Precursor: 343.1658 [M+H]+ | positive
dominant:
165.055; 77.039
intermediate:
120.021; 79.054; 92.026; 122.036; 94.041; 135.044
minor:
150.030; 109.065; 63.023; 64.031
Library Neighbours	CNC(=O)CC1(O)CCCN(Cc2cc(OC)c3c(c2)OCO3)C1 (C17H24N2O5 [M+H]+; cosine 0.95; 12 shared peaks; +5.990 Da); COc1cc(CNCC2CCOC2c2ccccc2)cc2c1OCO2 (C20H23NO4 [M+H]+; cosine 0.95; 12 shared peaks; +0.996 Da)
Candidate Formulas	C19H22N2O4 (+1.7 ppm), C18H25F2O2P (+7.3 ppm), C14H28F2N2OS2 (-7.6 ppm); 55 CHNOPSFCl formulas within 10 ppm
Formula	C19H22N2O4
Smiles	c1(OC)cc(CNC2CCCOC2c2ccncc2)cc2c1OCO2
Name	(2R,3S)-N-[(7-methoxy-1,3-dioxaindan-5-yl)methyl]-2-(pyridin-4-yl)oxan-3-amine
Instrument	Bruker timsTOF Pro 2
Collision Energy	60 eV
Ccs	185.0
